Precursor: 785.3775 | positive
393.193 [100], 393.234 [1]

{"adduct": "[2M+H]+", "formula": "C22H24N4O3", "fragments": "393.193 C22H25N4O3+", "instrument": "Bruker timsTOF Pro 2", "collision_energy": "20 eV", "ccs": "280.4"}
